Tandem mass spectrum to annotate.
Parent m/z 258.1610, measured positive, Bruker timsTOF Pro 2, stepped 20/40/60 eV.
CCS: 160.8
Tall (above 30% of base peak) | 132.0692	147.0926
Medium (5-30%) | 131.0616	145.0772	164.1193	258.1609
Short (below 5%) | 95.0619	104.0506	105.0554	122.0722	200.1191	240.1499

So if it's [M+H]+, the molecule itself is 258.1610 - 1.0073 = 257.1537 Da.
Within 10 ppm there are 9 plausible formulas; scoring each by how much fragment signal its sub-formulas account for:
C12H20FN3O2 -0.9 ppm, 7%
C7H21ClFN7 +2.4 ppm, 4%
C15H19N3O +3.5 ppm, 98%
C8H16FN9 +9.5 ppm, 91%
C12H23N3OS -9.6 ppm, 7%
Note: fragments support C15H19N3O best. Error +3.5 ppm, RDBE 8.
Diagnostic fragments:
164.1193 C9H14N3+, loss of C6H6O
147.0926 C9H11N2+, loss of C6H9NO
145.0772 C9H9N2+, loss of C6H11NO
132.0692 C8H8N2+, loss of C7H12NO
131.0616 C8H7N2+, loss of C7H13NO
122.0722 C6H8N3+, loss of C9H12O
Fragment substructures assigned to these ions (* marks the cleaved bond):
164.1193 *NC(c1nccc(C)n1)C1CC1
147.0926 *C(c1nccc(C)n1)C1CC1
145.0772 *C(c1nccc(C)n1)C1CC1
132.0692 *c1ccnc(C(*)C2CC2)n1
Best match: Cc1ccnc(C(NC(=O)C2CC=CC2)C2CC2)n1 [C15H19N3O]
